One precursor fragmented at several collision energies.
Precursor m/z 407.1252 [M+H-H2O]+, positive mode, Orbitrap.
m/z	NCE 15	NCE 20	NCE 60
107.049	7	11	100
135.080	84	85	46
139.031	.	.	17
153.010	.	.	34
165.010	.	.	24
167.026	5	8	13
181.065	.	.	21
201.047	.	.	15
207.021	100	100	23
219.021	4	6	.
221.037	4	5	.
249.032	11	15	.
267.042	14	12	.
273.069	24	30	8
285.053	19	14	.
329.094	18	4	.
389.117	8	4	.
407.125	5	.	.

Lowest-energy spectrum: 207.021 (C11H8ClO2+) on top. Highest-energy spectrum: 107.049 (C7H7O+) on top.
- Interpreted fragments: 329.094 C19H18ClO3+, 285.053 C13H14ClO5+, 273.069 C16H14ClO2+, 267.042 C13H12ClO4+, 249.032 C13H10ClO3+, 207.021 C11H8ClO2+, 201.047 C13H10Cl+, 181.065 C13H9O+
- Molecular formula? C21H25ClO7
- Which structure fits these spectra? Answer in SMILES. c1(Cc2cc(C3(O)OC(CO)C(O)C(O)C3O)ccc2Cl)ccc(OCC)cc1
- Name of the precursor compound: Dapagliflozin impurity
